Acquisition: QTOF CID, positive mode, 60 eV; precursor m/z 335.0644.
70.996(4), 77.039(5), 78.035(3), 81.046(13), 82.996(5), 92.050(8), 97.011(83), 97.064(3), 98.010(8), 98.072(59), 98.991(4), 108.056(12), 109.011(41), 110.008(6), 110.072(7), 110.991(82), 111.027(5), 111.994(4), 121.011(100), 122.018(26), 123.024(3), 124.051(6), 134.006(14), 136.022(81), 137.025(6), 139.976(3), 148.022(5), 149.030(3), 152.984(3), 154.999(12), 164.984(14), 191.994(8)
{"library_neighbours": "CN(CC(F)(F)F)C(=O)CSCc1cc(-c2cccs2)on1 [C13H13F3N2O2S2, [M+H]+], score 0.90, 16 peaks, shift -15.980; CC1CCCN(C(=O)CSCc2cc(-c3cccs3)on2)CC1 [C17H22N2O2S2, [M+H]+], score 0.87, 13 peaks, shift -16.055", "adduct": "[M+H]+", "formula": "C14H14N4O2S2", "precursor_ion": "C14H15N4O2S2+", "fragments": "191.994 C9H6NS2+; 136.022 C7H6NS+; 134.006 C7H4NS+; 110.991 C5H3OS+; 110.072 C5H8N3+; 108.056 C5H6N3+; 98.072 C4H8N3+; 81.046 C4H5N2+", "rdbe": "10", "smiles": "n1[nH]c(NC(=O)CSCc2cc(-c3cccs3)on2)cc1C"}
